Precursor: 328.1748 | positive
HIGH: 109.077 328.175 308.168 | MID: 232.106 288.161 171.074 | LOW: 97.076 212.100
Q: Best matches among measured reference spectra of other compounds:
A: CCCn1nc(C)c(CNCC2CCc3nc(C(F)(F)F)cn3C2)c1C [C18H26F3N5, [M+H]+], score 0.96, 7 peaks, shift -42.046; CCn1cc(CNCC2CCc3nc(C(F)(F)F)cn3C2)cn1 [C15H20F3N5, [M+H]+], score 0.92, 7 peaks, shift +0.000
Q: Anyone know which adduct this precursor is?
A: [M+H]+
Q: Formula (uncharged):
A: C15H20F3N5
Q: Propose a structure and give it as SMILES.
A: Cc1nn(C)cc1CNCC1CCc2nc(C(F)(F)F)cn2C1
Q: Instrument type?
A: Bruker timsTOF Pro 2
Q: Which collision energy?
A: 20 eV
Q: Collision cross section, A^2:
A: 166.9
